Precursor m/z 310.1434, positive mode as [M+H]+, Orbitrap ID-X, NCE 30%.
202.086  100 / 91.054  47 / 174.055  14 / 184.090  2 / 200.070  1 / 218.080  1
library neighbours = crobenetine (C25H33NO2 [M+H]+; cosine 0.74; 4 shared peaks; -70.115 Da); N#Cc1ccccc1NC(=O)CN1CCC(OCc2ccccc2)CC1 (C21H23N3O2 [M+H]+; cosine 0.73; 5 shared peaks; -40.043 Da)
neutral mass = 309.1365
formula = C19H19NO3
precursor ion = C19H20NO3+
diagnostic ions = 91.054 = benzyl/tropylium
smiles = O=c1c(CCCOCc2ccccc2)c(O)[nH]c2ccccc12
